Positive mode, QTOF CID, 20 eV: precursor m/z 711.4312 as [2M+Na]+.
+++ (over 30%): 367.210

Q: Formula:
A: C19H28N4O2
Q: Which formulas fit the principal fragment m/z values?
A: 367.210 C19H28N4NaO2+
